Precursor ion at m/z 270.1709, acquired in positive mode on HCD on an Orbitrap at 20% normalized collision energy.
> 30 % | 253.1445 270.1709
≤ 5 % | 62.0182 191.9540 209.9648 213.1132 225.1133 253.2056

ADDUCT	[M+H]+
NEUTRAL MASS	269.1640
CANDIDATE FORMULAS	C11H24FNO5 (-0.8 ppm), C7H23N7O2S (+0.9 ppm), C15H19N5 (-1.6 ppm), C14H23NO4 (+3.4 ppm), C12H25F2NOS (+4.2 ppm)
FORMULA	C15H19N5
RDBE	9
SMILES	Cc1ccc2nc(NCCCN)c3ncc(C)n3c2c1
